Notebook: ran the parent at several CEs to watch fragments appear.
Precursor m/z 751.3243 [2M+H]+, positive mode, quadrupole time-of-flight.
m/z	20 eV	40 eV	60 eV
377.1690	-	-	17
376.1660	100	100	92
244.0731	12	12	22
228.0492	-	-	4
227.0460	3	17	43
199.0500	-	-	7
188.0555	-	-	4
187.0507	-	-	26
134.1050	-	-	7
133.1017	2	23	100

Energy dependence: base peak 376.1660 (C22H22N3O3+) at low CE -> 133.1017 (C10H13+) at high CE.
FRAGMENTS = 376.1660 C22H22N3O3+; 244.0731 C12H10N3O3+; 227.0460 C12H7N2O3+; 187.0507 C10H7N2O2+; 133.1017 C10H13+
FORMULA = C22H21N3O3
SMILES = Cc1ccc(C)c(C(C)NC(=O)Cn2cnc3c(oc4ccccc43)c2=O)c1
